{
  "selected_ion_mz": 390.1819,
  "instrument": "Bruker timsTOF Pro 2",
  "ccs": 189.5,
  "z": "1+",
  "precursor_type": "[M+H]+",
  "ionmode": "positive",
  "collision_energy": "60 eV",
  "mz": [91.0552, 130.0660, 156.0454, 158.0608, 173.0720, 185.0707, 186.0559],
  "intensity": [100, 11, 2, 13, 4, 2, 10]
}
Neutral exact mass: 389.1739
Give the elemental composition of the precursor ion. C23H24N3O3+
Label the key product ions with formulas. 186.0559 C11H8NO2+; 173.0720 C10H9N2O+; 158.0608 C10H8NO+; 130.0660 C9H8N+; 91.0552 C7H7+
Which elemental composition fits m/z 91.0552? C7H7+
What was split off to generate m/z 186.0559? C12H16N2O
Which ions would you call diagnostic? 91.0552 = benzyl/tropylium
Top-ranked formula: C23H23N3O3
Double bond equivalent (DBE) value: 14
Which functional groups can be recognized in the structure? amide; lactam; benzene ring
Report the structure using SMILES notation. O=C1c2ccccc2N2C(=O)CCC2(C(=O)NCC2CC2)N1Cc1ccccc1
